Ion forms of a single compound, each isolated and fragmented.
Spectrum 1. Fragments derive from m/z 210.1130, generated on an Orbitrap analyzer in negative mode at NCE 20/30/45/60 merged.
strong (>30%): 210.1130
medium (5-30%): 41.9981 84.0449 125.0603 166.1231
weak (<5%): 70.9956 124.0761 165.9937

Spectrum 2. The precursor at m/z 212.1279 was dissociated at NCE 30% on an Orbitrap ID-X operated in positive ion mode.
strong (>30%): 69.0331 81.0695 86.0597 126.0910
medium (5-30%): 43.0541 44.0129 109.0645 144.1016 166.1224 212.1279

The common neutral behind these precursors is 211.1203 from 210.1130 as [M-H]-, 211.1206 from 212.1279 as [M+H]+.
{"formula": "C11H17NO3", "fragments": "from the [M-H]- precursor, 166.1231 C10H16NO-, 125.0603 C7H9O2-, 84.0449 C4H6NO-, 41.9981 CNO-", "smiles": "O=C(O)C1CCC(NC(=O)C2CC2)CC1"}
